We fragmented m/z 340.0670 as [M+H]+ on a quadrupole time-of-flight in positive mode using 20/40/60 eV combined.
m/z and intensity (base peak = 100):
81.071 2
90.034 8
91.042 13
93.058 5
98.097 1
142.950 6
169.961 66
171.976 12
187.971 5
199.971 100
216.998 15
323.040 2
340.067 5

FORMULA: C14H18BrN3O2
FRAGMENTS: 216.998 C7H10BrN2O+; 199.971 C7H7BrNO+; 169.961 C6H5BrN+
GROUPS: methoxy; urea; pyridine; aryl bromide
SMILES: COc1ncc(Br)cc1CNC(=O)NCC1CC=CC1
